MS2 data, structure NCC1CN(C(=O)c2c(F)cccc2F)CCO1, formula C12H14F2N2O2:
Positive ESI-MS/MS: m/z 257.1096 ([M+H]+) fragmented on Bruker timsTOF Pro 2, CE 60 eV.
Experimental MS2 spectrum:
strong (>30%): 113.0199 141.0167
medium (5-30%): 93.0137
CCS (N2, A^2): 151.8
